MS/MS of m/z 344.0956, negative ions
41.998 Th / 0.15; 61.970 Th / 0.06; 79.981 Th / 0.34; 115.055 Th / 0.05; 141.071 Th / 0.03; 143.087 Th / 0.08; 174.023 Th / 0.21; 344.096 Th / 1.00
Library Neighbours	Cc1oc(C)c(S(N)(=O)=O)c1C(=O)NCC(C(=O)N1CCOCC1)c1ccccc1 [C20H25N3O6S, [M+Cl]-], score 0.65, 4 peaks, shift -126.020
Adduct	[M-H]-
Neutral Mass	345.1035
Candidate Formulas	C13H17ClF5N3 (-0.7 ppm), C18H19NO4S (-1.7 ppm), C9H21FN5O4PS (-2.1 ppm), C12H25Cl2N3O2S (-4.6 ppm); 39 CHNOPSFCl formulas within 5 ppm
Formula	C18H19NO4S
Fragments	174.023 C6H8NO3S-, 143.087 C11H11-, 141.071 C11H9-, 115.055 C9H7-, 79.981 H2NO2S-, 61.970 NOS-, 41.998 CNO-
Smiles	Cc1cc(S(=O)(=O)NC(=O)C2CC23CCc2ccccc23)c(C)o1
Instrument	Orbitrap ID-X
Collision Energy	stepped or merged NCE 20/45/60
